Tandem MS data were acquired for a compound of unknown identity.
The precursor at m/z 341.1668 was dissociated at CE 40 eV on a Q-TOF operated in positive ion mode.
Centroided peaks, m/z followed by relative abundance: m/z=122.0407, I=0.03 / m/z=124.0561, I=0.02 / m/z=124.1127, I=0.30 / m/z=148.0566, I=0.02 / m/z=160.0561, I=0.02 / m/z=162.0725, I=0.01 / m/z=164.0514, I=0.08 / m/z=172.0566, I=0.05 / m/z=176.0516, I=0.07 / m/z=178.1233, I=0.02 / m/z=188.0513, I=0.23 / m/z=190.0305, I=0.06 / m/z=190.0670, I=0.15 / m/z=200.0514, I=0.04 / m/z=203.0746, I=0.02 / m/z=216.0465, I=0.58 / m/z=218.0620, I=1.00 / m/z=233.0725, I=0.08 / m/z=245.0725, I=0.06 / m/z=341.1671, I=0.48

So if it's [M+H]+, the molecule itself is 341.1668 - 1.0073 = 340.1595 Da.
Accurate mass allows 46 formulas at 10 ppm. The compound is C20H21FN2O2 (+2.4 ppm, 11 rings plus double bonds).
Fragment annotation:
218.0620 C12H9FNO2+, loss of C8H13N
216.0465 C12H7FNO2+, loss of C8H15N
190.0670 C11H9FNO+, loss of C9H13NO
188.0513 C11H7FNO+, loss of C9H15NO
124.1127 C8H14N+, loss of C12H8FNO2
The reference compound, O=C(c1ccc(=O)n(-c2ccc(F)cc2)c1)N1CCC2CCCCC21, has the formula C20H21FN2O2.
